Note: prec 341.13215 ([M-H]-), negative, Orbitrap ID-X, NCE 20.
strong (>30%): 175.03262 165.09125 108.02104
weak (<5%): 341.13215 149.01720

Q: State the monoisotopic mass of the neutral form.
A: 342.1402
Q: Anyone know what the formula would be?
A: C19H22N2O2S
Q: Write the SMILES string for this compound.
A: CCC(C)Oc1ccc(OCCSc2nc3ccccc3[nH]2)cc1
